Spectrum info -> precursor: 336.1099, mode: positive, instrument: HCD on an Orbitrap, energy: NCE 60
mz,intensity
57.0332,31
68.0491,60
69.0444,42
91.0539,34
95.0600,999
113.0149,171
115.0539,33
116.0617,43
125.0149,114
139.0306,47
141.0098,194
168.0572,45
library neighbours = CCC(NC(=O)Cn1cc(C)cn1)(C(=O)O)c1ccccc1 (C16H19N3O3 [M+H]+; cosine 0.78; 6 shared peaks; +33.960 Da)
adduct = [M+H]+
neutral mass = 335.1037
formula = C16H18ClN3O3
groups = carboxylic acid, amide, benzene ring, pyrazole, aryl chloride
smiles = CCC(NC(=O)C(C)n1cccn1)(C(=O)O)c1ccc(Cl)cc1
